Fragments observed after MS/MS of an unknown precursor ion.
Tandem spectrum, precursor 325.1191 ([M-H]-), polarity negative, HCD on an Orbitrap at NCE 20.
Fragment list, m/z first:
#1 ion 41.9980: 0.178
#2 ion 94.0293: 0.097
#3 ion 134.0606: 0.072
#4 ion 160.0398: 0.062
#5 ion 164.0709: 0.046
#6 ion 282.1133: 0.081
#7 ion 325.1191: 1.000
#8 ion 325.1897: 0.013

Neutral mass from [M-H]-: 325.1191 + 1.0073 = 326.1264 Da.
Got 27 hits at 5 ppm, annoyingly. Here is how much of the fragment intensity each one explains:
C18H18N2O4 -0.9 ppm, 100%
C9H20FN6O4P -1.2 ppm, 89%
C11H18N8O2S -3.0 ppm, 100%
C15H19FN2O5 -4.4 ppm, 100%
Rather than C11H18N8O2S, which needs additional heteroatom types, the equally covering C18H18N2O4 is selected (-0.9 ppm, RDBE 11).
Peak-by-peak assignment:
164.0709 C9H10NO2-, loss of C9H7NO2
160.0398 C9H6NO2-, loss of C9H11NO2
134.0606 C8H8NO-, loss of C10H9NO3
94.0293 C5H4NO-, loss of C13H13NO3
41.9980 CNO-, loss of C17H17NO3; cyanate
Assigned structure COc1cc(=O)n2c(c1C(=O)Nc1ccc(C(C)=O)cc1)CCC2; molecular formula C18H18N2O4.
